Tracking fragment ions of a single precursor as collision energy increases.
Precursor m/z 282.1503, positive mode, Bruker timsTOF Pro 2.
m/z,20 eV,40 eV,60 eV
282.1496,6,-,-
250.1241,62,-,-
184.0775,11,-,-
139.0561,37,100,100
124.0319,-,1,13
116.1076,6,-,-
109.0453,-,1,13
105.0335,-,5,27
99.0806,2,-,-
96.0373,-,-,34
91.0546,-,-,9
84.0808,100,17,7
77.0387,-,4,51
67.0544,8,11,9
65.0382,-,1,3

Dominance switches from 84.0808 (C5H10N+) to 139.0561 (C8H8FO+) across the collision energy range.
Question: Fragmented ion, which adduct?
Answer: [M+H]+
Question: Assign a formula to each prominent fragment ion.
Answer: 250.1241 C14H17FNO2+; 184.0775 C9H11FNO2+; 139.0561 C8H8FO+; 124.0319 C7H5FO+; 109.0453 C7H6F+; 105.0335 C7H5O+; 96.0373 C6H5F+; 84.0808 C5H10N+
Question: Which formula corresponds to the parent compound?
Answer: C15H20FNO3
Question: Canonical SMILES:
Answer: COCC1CCC1NC(=O)Cc1ccc(OC)c(F)c1
